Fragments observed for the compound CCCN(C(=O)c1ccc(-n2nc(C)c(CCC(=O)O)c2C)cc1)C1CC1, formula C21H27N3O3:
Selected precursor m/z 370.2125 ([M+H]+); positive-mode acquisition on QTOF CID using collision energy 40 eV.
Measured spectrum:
>30%: [370.214 [C21H28N3O3+]	310.193 [C19H24N3O+]	271.109 [C15H15N2O3+]	244.122 [C14H16N2O2+]	184.101 [C12H12N2+]]
5-30%: [342.182 [C19H24N3O3+]	328.166 [C18H22N3O3+]	312.136 [C17H18N3O3+]	300.136 [C16H18N3O3+]	282.162 [C17H20N3O+]	268.146 [C16H18N3O+]	213.104 [C13H13N2O+]]
CCS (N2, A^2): 201.4
